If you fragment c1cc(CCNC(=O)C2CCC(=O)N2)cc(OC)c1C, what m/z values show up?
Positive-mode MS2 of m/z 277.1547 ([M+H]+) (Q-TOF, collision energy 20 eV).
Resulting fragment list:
+++ above 30% of base peak: 277.1553 [C15H21N2O3+], 166.1230 [C10H16NO+], 149.0966 [C10H13O+]
++ 5-30%: 232.1341 [C14H18NO2+], 84.0450 [C4H6NO+]
+ below 5%: 259.1447 [C15H19N2O2+]
